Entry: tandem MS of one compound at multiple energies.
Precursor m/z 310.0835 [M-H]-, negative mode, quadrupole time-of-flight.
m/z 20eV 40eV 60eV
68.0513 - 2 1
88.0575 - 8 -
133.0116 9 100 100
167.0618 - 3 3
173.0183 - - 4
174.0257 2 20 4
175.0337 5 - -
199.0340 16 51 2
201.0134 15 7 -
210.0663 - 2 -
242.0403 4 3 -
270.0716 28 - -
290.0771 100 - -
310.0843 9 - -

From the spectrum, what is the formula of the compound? C14H15F2N3OS. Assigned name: 3-(2,2-difluoroethyl)-3-ethyl-1-(5-phenyl-1,3-thiazol-2-yl)urea. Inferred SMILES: CCN(CC(F)F)C(=O)Nc1ncc(-c2ccccc2)s1.
